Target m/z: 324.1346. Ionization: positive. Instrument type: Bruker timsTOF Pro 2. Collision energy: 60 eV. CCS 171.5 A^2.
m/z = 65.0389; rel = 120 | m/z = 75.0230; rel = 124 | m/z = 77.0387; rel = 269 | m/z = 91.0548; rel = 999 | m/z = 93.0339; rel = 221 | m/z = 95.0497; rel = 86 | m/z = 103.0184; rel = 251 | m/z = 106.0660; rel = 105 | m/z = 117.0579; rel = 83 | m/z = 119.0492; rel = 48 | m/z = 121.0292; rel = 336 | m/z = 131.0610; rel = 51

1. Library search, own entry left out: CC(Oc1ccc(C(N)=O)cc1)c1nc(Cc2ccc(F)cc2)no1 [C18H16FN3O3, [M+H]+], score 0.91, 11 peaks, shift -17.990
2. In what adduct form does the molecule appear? [M+H]+
3. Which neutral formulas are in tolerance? C18H17N3O3 (+1.0 ppm), C11H17N9OS (-1.1 ppm), C12H23Cl2N5O (-2.0 ppm), C11H22FN5OS2 (+7.3 ppm); 44 CHNOPSFCl formulas within 10 ppm
4. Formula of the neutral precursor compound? C18H17N3O3
5. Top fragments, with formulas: 121.0292 C7H5O2+; 106.0660 C7H8N+; 103.0184 C7H3O+; 93.0339 C6H5O+; 91.0548 C7H7+; 77.0387 C6H5+; 75.0230 C6H3+; 65.0389 C5H5+
6. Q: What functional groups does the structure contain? amide; benzene ring
7. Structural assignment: CC(Oc1ccc(C(N)=O)cc1)c1nc(Cc2ccccc2)no1
